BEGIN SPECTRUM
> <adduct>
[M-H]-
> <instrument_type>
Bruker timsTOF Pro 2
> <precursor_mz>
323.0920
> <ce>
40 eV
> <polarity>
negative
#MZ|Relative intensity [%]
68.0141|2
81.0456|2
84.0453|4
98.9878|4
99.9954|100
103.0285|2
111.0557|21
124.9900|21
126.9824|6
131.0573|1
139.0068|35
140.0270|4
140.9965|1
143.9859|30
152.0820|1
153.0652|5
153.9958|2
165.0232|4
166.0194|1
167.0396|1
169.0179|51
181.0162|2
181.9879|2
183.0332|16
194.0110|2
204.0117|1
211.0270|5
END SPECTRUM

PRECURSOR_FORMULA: C14H16ClN4O3-
Write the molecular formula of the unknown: C14H17ClN4O3
Best-matching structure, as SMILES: CC(C)c1nnc(C2CN(C(=O)c3cc(Cl)c[nH]3)CCO2)o1
